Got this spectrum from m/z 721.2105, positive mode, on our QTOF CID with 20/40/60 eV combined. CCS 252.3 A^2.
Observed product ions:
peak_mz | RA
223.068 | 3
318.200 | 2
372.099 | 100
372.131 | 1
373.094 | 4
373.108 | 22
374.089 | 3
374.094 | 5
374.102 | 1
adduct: [2M+Na]+
formula: C16H19N3O4S
precursor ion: C32H38N6NaO8S2+
fragments: 372.099 C16H19N3NaO4S+
